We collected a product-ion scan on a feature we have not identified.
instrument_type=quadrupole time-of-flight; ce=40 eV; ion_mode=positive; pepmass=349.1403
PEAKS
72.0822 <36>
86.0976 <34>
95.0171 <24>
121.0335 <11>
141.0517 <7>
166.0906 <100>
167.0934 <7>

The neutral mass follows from [M+H]+ as 349.1403 - 1.0073 = 348.1330 Da.
Mass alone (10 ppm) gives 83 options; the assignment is C15H22F2N2O3S, error +3.2 ppm, RDBE 5.
Taking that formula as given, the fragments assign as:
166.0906 C6H16NO2S+, loss of C9H7F2NO
121.0335 C4H9O2S+, loss of C11H14F2N2O
95.0171 C2H7O2S+, loss of C13H16F2N2O
86.0976 C5H12N+, loss of C10H11F2NO3S
72.0822 C4H10N+, loss of C11H13F2NO3S
Fragment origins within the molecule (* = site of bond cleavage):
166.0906 *N(CC)C(C)CS(C)(=O)=O
121.0335 *C(C)CS(C)(=O)=O
95.0171 *CS(C)(=O)=O
86.0976 *CC(C)N(*)CC
Record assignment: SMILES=CCN(C(=O)NCCc1cccc(F)c1F)C(C)CS(C)(=O)=O; formula=C15H22F2N2O3S
